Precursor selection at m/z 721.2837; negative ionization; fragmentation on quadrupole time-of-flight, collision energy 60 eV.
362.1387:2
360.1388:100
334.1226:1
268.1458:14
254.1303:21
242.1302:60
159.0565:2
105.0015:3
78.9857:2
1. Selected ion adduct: [2M-H]-
2. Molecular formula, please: C18H23N3O3S
3. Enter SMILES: O=C(c1cc2ccccc2[nH]1)N1CCC(N2CCS(=O)(=O)CC2)CC1
